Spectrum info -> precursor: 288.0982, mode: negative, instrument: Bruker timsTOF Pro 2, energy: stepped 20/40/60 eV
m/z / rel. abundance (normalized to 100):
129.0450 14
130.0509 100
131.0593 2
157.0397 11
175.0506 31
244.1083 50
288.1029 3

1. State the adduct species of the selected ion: [M-H]-
2. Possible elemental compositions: C14H15N3O4 (-2.7 ppm), C7H21ClN5O3P (-5.5 ppm), C9H18F3N3O2S (-5.9 ppm); 32 CHNOPSFCl formulas within 10 ppm
3. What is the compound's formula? C14H15N3O4
4. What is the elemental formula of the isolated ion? C14H14N3O4-
5. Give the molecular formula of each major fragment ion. 244.1083 C13H14N3O2-; 130.0509 C5H8NO3-; 129.0450 C8H5N2-
6. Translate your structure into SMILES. O=C(O)C1COCCN1C(=O)Cc1c[nH]c2ncccc12
7. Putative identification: 4-(2-{1H-pyrrolo[2,3-b]pyridin-3-yl}acetyl)morpholine-3-carboxylic acid
